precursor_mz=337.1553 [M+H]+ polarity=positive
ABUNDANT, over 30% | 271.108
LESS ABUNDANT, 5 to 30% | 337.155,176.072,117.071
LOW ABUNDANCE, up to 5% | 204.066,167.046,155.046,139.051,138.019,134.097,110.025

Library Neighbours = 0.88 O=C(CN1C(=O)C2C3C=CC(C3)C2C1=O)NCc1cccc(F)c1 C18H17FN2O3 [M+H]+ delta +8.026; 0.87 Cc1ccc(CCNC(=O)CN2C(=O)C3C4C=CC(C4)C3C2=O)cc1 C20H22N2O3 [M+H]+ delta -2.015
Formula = C20H20N2O3
Precursor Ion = C20H21N2O3+
Rdbe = 12
Smiles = O=C(CN1C(=O)C2C3C=CC(C3)C2C1=O)NCC1Cc2ccccc21
Instrument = Bruker timsTOF Pro 2
Collision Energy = 20 eV
Ccs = 178.5
